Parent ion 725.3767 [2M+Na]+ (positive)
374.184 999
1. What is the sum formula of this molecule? C21H25N3O2
2. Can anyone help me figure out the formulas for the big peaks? 374.184 C21H25N3NaO2+
3. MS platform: Bruker timsTOF Pro 2
4. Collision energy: 40 eV
5. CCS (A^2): 278.8
